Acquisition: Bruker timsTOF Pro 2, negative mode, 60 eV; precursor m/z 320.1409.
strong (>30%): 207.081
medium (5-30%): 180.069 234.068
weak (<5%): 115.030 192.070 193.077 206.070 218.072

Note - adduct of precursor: [M-H]-. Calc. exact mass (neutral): 321.1477. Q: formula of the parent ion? C19H18N3O2-. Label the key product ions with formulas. 234.068 C14H8N3O-; 193.077 C13H9N2-; 192.070 C13H8N2-. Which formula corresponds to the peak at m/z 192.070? C13H8N2-. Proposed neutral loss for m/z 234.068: C5H10O. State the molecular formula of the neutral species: C19H19N3O2. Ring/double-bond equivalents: 12. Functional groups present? amide; benzene ring; imidazole. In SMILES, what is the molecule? O=C(Nc1ccc2[nH]c(-c3ccccc3)nc2c1)C1CCOCC1.
